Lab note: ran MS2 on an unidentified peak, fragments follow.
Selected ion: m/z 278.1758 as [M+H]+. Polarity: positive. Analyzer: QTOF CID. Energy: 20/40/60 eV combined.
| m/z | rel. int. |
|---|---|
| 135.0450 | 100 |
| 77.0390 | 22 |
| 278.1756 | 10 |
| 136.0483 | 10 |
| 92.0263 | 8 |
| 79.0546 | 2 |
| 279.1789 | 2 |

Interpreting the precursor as [M+H]+ gives M = 278.1758 - 1.0073, i.e. 277.1685 Da.
The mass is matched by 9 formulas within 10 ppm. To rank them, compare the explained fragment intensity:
C16H23NO3 +2.6 ppm, 92%
C9H23N7OS +0.2 ppm, 76%
C13H24FNO4 -1.5 ppm, 75%
Selected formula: C16H23NO3 (error +2.6 ppm, RDBE 6).
Can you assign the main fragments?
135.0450 C8H7O2+, loss of C8H17NO; methylenedioxybenzyl or methoxybenzoyl
92.0263 C6H4O+, loss of C10H20NO2
77.0390 C6H5+, loss of C10H19NO3; phenyl
Identified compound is 4-(ethoxymethyl)-1-(2-methoxybenzoyl)piperidine; C16H23NO3; CCOCC1CCN(C(=O)c2ccccc2OC)CC1
